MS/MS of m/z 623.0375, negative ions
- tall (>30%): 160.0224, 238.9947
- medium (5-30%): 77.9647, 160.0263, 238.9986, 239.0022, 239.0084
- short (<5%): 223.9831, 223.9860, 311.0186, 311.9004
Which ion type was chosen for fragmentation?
[2M-H]-
If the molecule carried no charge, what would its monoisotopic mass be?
312.0238
Candidate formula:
C12H12N2O4S2
Determine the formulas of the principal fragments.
160.0224 C9H6NS-, 77.9647 NO2S-
Rings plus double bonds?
8
Contained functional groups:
carboxylic acid, sulfonamide, benzene ring, thiazole
Structure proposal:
CC(NS(=O)(=O)c1csc(-c2ccccc2)n1)C(=O)O
Instrument:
Bruker timsTOF Pro 2
Collision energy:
60 eV
Collision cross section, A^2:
219.4
